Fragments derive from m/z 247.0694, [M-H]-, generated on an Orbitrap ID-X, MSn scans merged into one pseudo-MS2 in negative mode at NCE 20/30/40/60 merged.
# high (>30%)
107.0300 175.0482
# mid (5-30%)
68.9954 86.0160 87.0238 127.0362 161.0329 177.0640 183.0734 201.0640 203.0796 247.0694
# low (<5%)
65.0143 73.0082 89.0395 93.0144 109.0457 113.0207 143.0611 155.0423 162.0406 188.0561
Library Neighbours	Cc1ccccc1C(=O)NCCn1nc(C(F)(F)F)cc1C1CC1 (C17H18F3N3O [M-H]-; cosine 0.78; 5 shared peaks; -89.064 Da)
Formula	C10H11F3N2O2
Rdbe	5
Smiles	CC(C(=O)O)n1nc(C(F)(F)F)cc1C1CC1
